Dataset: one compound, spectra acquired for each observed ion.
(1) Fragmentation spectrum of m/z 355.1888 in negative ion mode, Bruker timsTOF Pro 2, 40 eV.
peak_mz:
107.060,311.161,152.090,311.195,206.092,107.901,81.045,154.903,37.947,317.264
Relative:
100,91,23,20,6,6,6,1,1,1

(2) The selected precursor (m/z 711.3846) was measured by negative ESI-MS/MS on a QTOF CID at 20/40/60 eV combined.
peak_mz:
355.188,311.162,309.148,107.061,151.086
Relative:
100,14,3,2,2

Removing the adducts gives 356.1961 from 355.1888 as [M-H]-, 356.1959 from 711.3846 as [2M-H]-.
{"formula": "C18H24N6O2", "fragments": "from the [2M-H]- precursor, 355.188 C18H23N6O2-; 311.162 C16H19N6O-; 309.148 C16H17N6O-", "smiles": "C(=O)(NCc1nnc(C2CC2)n1C1CC1)c1n[nH]c2c1CC(C)OC2C"}
